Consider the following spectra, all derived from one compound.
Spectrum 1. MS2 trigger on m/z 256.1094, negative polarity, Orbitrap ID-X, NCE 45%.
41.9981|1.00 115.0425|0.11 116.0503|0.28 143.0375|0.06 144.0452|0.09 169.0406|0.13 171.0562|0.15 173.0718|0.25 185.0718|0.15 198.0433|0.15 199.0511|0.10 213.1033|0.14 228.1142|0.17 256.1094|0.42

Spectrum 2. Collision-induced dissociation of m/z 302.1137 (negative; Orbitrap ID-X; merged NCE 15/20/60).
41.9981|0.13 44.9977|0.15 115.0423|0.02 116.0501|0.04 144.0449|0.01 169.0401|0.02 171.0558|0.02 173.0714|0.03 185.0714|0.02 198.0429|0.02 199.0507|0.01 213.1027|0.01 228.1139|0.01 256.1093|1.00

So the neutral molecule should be 257.1167 from 256.1094 as [M-H]-; 257.1155 from 302.1137 as [M+HCOO]-.
Formula	C14H15N3O2
Fragments	from the [M-H]- precursor, 228.1142 C13H14N3O-; 185.0718 C11H9N2O-; 173.0718 C10H9N2O-; 116.0503 C8H6N-; 41.9981 CNO-
Smiles	O=C1CN(C(=O)c2ccc3cc[nH]c3c2)CCCN1
